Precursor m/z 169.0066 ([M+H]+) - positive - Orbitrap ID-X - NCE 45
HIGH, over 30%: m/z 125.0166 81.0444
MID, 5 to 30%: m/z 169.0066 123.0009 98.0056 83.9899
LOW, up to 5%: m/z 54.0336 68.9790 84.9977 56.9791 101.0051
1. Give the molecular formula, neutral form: C6H4N2O2S
2. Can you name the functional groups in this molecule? carboxylic acid, imidazole, thiazole
3. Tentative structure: O=C(O)c1cn2ccnc2s1
4. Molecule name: IMIDAZO[2,1-B]THIAZOLE-2-CARBOXYLIC ACID
